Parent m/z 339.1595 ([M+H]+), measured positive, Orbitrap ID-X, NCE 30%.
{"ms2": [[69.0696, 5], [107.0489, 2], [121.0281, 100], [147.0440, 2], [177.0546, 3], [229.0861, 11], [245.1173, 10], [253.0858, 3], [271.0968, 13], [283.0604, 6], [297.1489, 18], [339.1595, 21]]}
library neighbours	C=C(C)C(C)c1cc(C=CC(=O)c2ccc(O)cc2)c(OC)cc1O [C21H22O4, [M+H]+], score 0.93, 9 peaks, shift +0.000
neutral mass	338.1518
candidate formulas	C13H24ClFN4O3 (+0.4 ppm), C12H24FN4O4P (+0.9 ppm), C21H22O4 (+1.2 ppm), C13H26N2O6S (+3.2 ppm); 23 CHNOPSFCl formulas within 5 ppm
formula	C21H22O4
fragments	297.1489 C19H21O3+; 271.0968 C16H15O4+; 253.0858 C16H13O3+; 229.0861 C14H13O3+; 121.0281 C7H5O2+; 69.0696 C5H9+
class	Chalcones and dihydrochalcones
smiles	c1(C=CC(=O)c2ccc(OC)cc2)cc(C(C)(C)C=C)c(O)cc1O
